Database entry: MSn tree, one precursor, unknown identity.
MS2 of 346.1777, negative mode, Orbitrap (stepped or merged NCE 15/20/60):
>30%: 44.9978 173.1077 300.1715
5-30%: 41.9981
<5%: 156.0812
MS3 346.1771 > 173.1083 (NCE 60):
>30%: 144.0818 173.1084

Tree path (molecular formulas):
C18H24N3O4- -(C7H11NO4)-> C11H13N2-
1. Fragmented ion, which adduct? [M+HCOO]-
2. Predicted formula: C17H23N3O2
3. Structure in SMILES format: C(Cc1c[nH]c2cccc(C)c12)NC(=O)NC1CCOCC1
